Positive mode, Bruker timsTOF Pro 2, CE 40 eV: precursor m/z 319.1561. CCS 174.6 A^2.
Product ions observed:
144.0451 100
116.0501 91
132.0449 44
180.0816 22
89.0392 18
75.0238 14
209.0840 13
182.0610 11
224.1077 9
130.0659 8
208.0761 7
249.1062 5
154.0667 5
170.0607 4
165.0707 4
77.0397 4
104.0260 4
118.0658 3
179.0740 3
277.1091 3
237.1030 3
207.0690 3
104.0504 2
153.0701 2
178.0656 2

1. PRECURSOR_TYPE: [M+H]+
2. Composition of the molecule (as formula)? C19H18N4O
3. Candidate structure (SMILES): c1ccc2c(c1)CCC(C)N2C(=O)c1cccc(-n2ccnn2)c1
